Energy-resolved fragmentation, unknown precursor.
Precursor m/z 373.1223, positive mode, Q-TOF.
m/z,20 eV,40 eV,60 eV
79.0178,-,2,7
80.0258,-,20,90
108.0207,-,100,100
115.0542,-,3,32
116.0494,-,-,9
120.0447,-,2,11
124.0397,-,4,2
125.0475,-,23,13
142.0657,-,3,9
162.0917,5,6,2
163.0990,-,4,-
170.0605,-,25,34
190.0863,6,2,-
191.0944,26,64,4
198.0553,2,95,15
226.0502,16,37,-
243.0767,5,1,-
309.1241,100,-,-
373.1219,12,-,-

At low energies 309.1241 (C18H17N2O3+) dominates the spectrum; 108.0207 (C6H4O2+) does so at high energies.
Q: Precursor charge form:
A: [M+H]+
Q: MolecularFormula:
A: C19H20N2O4S
Q: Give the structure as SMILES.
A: CS(=O)C1(CNC(=O)c2ccc(COc3ccccc3C#N)o2)CCC1
